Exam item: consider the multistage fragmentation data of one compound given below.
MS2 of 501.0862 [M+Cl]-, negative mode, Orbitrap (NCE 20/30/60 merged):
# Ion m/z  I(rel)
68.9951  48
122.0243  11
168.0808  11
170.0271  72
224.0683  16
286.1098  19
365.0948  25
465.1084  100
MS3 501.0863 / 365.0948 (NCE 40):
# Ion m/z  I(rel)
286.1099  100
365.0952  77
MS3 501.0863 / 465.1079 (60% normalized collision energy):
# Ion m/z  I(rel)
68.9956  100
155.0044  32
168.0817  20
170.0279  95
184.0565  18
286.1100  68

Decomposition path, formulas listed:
C22H21ClF3N2O4S-, minus ClH gives C22H20F3N2O4S-
{"formula": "C22H21F3N2O4S", "class": "Benzene and substituted derivatives / Anilides", "smiles": "Cc1c(C(=O)Nc2ccc(S(C)(=O)=O)cc2)cn(CCO)c1-c1ccccc1C(F)(F)F", "name": "Esaxerenone"}
